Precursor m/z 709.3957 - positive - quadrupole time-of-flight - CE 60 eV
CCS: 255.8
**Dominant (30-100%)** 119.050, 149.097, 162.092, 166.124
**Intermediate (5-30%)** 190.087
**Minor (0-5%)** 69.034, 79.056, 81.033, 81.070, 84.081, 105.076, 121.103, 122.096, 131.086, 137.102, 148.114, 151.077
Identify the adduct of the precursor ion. [2M+H]+
Exact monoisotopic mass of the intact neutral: 354.1943
Deduce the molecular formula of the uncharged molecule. C21H26N2O3
Write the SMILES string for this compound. Cc1cccc(C(=O)NC(C)C(=O)N2CCC(C)CC2c2ccco2)c1
